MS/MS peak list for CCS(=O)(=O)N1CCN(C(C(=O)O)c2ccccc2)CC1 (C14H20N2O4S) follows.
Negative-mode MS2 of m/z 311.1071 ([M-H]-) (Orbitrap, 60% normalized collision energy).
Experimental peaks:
strong (>30%): 63.962 93.001 118.066
medium (5-30%): 64.970 116.050 183.011
